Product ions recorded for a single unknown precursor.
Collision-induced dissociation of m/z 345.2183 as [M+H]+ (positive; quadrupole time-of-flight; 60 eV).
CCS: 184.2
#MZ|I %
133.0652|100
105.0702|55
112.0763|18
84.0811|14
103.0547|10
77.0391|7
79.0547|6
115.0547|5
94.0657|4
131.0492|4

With [M+H]+ as the ion type, we get M = 345.2183 - 1.0073 = 344.2110.
Got 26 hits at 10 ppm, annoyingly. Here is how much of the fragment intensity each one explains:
C13H28N8OS +1.0 ppm, 96%
C20H28N2O3 +3.0 ppm, 100%
C14H29N6O2P +6.0 ppm, 96%
Selected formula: C20H28N2O3 (error +3.0 ppm, RDBE 8).
Going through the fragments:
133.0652 C9H9O+, loss of C11H20N2O2
112.0763 C6H10NO+, loss of C14H19NO2
105.0702 C8H9+, loss of C12H20N2O3
103.0547 C8H7+, loss of C12H22N2O3
84.0811 C5H10N+, loss of C15H19NO3; tetrahydropyridinium (piperidine type)
Fragment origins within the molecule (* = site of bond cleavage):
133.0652 *C1CCc2cccc(O)c21
84.0811 *C1CCN(*)CC1
The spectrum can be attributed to 1-(7-hydroxy-2,3-dihydro-1H-indene-1-carbonyl)-N-methyl-N-(propan-2-yl)piperidine-4-carboxamide, C20H28N2O3, CC(C)N(C)C(=O)C1CCN(C(=O)C2CCc3cccc(O)c32)CC1.
